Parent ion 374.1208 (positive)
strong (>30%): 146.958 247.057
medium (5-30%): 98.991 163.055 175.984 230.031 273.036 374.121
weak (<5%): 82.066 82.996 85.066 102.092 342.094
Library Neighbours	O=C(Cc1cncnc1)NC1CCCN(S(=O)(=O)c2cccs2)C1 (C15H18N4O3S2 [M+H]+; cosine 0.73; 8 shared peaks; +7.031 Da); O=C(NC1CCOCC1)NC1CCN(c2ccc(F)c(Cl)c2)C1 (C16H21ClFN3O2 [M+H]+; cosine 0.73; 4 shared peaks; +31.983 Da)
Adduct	[M+H]+
Candidate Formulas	C15H23N3O4S2 (+1.4 ppm), C14H19F4NO6 (-3.6 ppm), C12H22ClF2N5O2S (-4.2 ppm), C17H19ClF3N3O (-9.0 ppm); 109 CHNOPSFCl formulas within 10 ppm
Formula	C15H23N3O4S2
Precursor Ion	C15H24N3O4S2+
Fragments	273.036 C10H13N2O3S2+, 247.057 C9H15N2O2S2+, 230.031 C9H12NO2S2+, 175.984 C5H6NO2S2+, 146.958 C4H3O2S2+, 85.066 C5H9O+, 82.066 C5H8N+
Smiles	O=C(NCC1CCN(S(=O)(=O)c2cccs2)C1)NC1CC(OC)C1
Name	3-[(1r,3r)-3-methoxycyclobutyl]-1-{[1-(thiophene-2-sulfonyl)pyrrolidin-3-yl]methyl}urea
Instrument	Bruker timsTOF Pro 2
Collision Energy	stepped 20/40/60 eV
Ccs	184.4
